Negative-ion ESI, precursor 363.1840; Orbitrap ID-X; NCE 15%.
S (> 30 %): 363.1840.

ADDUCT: [M+Cl]-
FORMULA: C20H28N2O2
